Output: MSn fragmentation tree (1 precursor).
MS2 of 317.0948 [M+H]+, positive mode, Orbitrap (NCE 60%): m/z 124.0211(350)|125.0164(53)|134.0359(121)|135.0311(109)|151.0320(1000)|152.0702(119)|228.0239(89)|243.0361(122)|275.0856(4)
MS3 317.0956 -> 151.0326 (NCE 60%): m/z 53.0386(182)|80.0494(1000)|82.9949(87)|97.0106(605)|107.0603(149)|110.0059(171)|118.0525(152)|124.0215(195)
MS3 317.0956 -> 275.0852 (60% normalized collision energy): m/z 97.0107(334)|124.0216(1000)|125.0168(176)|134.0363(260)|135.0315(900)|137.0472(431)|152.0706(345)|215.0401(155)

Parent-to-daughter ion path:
C16H17N2O3S+ -(C9H10O3)-> C7H7N2S+
C16H17N2O3S+ -(C2H2O)-> C14H15N2O2S+
Deduce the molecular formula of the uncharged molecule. C16H16N2O3S
Output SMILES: COc1ccc(C2CC(c3ccsc3)=NN2C(C)=O)cc1O
